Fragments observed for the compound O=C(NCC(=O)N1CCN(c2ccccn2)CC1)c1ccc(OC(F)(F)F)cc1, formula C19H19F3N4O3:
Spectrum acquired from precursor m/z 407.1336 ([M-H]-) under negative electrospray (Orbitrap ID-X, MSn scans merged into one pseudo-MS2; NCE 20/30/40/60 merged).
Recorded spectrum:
407.133 -> I=25
273.085 -> I=13
244.022 -> I=82
200.032 -> I=27
175.027 -> I=4
162.103 -> I=8
93.046 -> I=6
84.991 -> I=100
